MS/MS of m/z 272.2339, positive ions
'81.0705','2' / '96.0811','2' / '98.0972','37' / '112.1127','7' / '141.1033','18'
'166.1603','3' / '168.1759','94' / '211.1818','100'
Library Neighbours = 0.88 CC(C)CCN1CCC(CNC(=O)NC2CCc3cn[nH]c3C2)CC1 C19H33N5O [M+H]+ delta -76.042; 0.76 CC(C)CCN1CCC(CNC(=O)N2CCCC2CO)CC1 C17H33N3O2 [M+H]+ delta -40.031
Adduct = [M+H]+
Candidate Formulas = C14H29N3O2 (+2.4 ppm)
Formula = C14H29N3O2
Fragments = 211.1818 C12H23N2O+; 168.1759 C11H22N+; 98.0972 C6H12N+
Groups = alcohol; tertiary amine; urea; piperidine
Smiles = CC(C)CCN1CCC(CNC(=O)NCCO)CC1
Instrument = Bruker timsTOF Pro 2
Collision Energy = 40 eV
Ccs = 168.1
